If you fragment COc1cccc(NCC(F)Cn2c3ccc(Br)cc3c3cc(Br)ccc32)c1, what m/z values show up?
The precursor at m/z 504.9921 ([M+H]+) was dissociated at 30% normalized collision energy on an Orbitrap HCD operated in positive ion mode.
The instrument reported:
Peak m/z,I(rel),label
136.0758,507,C8H10NO+
160.0760,41,C10H10NO+
161.0836,117,C10H11NO+
162.0915,597,C10H12NO+
167.0733,31,
182.0979,256,C10H13FNO+
205.0889,156,
206.0969,66,
225.0949,49,
244.9838,476,C12H8BrN+
257.9912,65,C13H9BrN+
284.0074,999,C15H11BrN+
303.0058,202,C15H11BrFN+
335.9021,96,C13H8Br2N+
426.0733,64,C22H20BrFN2O+
504.9908,21,C22H20Br2FN2O+
